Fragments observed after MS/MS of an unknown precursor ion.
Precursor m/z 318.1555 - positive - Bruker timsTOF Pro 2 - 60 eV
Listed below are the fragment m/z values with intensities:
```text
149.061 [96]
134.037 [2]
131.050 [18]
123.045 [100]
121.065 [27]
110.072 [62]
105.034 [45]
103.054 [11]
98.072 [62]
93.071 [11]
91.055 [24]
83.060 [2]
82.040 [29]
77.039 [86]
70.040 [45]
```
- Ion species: [M+H]+
- Anyone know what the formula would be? C15H19N5O3
- SMILES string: CCn1cnnc1CNC(=O)NCc1ccc2c(c1)OCCO2
